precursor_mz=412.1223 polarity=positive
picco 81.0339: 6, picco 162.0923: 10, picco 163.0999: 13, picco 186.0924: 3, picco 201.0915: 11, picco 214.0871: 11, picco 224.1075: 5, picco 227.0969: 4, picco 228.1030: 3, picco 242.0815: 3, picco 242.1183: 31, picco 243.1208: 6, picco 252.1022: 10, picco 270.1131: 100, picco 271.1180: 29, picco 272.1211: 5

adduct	[M+H]+
neutral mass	411.1140
formula	C22H21NO5S
precursor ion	C22H22NO5S+
groups	amide, sulfone, methoxy, benzene ring, furan
smiles	COc1ccc2c(c1)CCCN2C(=O)c1ccc(CS(=O)(=O)c2ccccc2)o1
instrument	Bruker timsTOF Pro 2
collision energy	40 eV
ccs	199.7
